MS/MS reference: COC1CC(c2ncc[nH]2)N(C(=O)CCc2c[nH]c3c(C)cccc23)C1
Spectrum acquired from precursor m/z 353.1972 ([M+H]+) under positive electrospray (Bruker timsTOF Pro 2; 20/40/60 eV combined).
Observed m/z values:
DOMINANT (over 30%) | 353.1979, 168.1138, 144.0814, 119.0610
INTERMEDIATE (5 to 30%) | 100.0762, 69.0457, 68.0505
MINOR (up to 5%) | 259.1447, 143.0735, 142.0660, 115.0550, 95.0609, 78.0349
Collision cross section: 177.5
